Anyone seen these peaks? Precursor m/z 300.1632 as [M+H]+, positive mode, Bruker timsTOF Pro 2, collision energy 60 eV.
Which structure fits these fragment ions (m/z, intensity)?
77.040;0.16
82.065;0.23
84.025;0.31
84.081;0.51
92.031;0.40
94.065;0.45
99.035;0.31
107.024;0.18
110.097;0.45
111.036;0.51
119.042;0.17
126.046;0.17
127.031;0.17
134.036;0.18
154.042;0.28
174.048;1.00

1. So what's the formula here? C13H19F2N5O
2. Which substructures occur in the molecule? tertiary amine; urea; pyrazole
3. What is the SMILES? CN1CC=C(CNC(=O)Nc2cnn(CC(F)F)c2)CC1
4. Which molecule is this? 3-[1-(2,2-difluoroethyl)-1H-pyrazol-4-yl]-1-[(1-methyl-1,2,3,6-tetrahydropyridin-4-yl)methyl]urea
